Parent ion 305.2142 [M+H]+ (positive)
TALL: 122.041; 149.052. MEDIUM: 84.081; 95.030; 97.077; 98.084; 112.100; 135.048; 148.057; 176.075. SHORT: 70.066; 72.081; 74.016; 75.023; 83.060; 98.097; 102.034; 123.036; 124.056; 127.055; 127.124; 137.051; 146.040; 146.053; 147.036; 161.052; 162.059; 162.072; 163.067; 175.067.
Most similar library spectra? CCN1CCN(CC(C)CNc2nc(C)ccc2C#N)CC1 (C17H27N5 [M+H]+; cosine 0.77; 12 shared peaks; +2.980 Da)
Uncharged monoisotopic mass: 304.2063
Candidate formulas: C16H32O3S (-1.0 ppm), C14H26F2N4O (-1.8 ppm), C17H25FN4 (+2.0 ppm), C14H29FN4S (-9.1 ppm); 9 CHNOPSFCl formulas within 10 ppm
What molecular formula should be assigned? C17H25FN4
Molecular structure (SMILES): CCN1CCN(CC(C)CNc2ccc(F)cc2C#N)CC1
Instrument: Bruker timsTOF Pro 2
CE: 60 eV
CCS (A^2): 169.9
